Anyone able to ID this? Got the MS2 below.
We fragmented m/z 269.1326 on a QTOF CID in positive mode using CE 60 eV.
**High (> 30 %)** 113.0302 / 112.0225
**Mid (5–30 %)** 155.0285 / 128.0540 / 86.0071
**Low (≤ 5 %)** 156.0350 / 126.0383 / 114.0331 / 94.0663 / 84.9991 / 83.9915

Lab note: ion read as [M+H]+, so M = 269.1326 - 1.0073 = 268.1253 Da.
For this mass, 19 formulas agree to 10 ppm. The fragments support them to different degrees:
C10H21FN2O3S -1.4 ppm, 43%
C13H20N2O2S +2.9 ppm, 97%
C12H22ClFO3 +4.4 ppm, 3%
C8H21ClN6S +6.1 ppm, 47%
The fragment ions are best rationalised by C13H20N2O2S (delta +2.9 ppm, RDBE 5).
Taking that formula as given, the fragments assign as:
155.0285 C6H7N2OS+, loss of C7H14O
128.0540 C6H10NS+, loss of C7H11NO2
113.0302 C5H7NS+, loss of C8H14NO2
112.0225 C5H6NS+, loss of C8H15NO2
86.0071 C3H4NS+, loss of C10H17NO2
84.9991 C3H3NS+, loss of C10H18NO2
Q: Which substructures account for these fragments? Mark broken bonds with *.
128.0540 *c1cnc(C(C)C)s1
86.0071 *c1cnc(*)s1
84.9991 *c1cnc(*)s1
The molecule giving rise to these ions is CC(C)c1ncc(C(=O)NC2CCCOCC2)s1 (C13H20N2O2S).
